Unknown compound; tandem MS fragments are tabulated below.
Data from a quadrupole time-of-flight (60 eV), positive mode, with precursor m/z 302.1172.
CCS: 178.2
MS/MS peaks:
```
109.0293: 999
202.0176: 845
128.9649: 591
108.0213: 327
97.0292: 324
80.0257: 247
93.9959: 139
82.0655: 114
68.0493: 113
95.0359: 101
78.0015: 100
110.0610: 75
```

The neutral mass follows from [M+H]+ as 302.1172 - 1.0073 = 301.1099 Da.
Note: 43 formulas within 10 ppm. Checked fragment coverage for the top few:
C12H19N3O4S +1.0 ppm, 100%
C10H21F2N3OS2 +1.7 ppm, 96%
C9H20FN3O5S -2.8 ppm, 97%
Looks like C12H19N3O4S is the answer: fragments fit, +1.0 ppm, RDBE 5.
Interpretation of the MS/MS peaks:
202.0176 C7H8NO4S+, loss of C5H12N2
110.0610 C6H8NO+, loss of C6H12N2O3S
109.0293 C6H5O2+, loss of C6H15N3O2S
93.9959 CH4NO2S+, loss of C11H16N2O2
82.0655 C5H8N+, loss of C7H12N2O4S
78.0015 CH4NOS+, loss of C11H16N2O3
68.0493 C4H6N+, loss of C8H14N2O4S
Fragment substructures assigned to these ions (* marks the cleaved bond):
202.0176 *C(=O)c1cc(S(=O)(=O)NC)oc1C
109.0293 *C(=O)c1cc(*)oc1C
93.9959 *S(=O)(=O)NC
82.0655 *CCCNCC*
The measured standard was 4-(1,4-diazepane-1-carbonyl)-N,5-dimethylfuran-2-sulfonamide (C12H19N3O4S), SMILES CNS(=O)(=O)c1cc(C(=O)N2CCCNCC2)c(C)o1.
A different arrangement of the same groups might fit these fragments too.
